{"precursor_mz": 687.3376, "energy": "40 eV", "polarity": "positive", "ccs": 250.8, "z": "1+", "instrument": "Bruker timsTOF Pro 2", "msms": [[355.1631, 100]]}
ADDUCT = [2M+Na]+
FORMULA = C18H24N2O4
PRECURSOR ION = C36H48N4NaO8+
FRAGMENTS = 355.1631 C18H24N2NaO4+
